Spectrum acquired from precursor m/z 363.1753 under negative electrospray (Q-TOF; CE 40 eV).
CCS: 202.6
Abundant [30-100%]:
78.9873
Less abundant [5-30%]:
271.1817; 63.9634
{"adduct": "[M-H]-", "candidate_formulas": "C19H28N2O3S (+1.4 ppm), C16H26F6O2 (-3.1 ppm), C18H33ClO3S (-3.6 ppm), C16H27ClF2N4O (-4.3 ppm); 59 CHNOPSFCl formulas within 10 ppm", "formula": "C19H28N2O3S", "precursor_ion": "C19H27N2O3S-", "fragments": "271.1817 C17H23N2O-; 78.9873 CH3O2S-; 63.9634 O2S-", "smiles": "Cc1ccc(CCC2CCN(C(=O)NC3CCS(=O)(=O)C3)CC2)cc1"}
